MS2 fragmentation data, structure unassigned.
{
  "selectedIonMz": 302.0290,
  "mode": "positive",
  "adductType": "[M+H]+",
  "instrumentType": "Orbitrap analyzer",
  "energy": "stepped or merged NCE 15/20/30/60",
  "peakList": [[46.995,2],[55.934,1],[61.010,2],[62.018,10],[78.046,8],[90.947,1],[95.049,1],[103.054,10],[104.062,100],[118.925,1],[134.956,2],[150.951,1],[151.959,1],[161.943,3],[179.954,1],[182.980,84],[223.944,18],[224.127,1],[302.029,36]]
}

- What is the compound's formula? C14H12BrN3
- Please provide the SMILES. N#Cc1cccnc1NCCc1ccc(Br)cc1
- Title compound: 2-{[2-(4-bromophenyl)ethyl]amino}pyridine-3-carbonitrile
